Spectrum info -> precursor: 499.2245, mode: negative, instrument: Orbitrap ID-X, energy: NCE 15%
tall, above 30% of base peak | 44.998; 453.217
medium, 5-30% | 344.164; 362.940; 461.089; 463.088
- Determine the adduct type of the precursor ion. [M+HCOO]-
- Chemical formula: C29H30N2O3
- What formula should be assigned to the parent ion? C30H31N2O5-
- Report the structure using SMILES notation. Cc1ccc(C(NC(=O)Cc2ccc(OCc3c(C)noc3C)cc2)c2ccccc2)c(C)c1
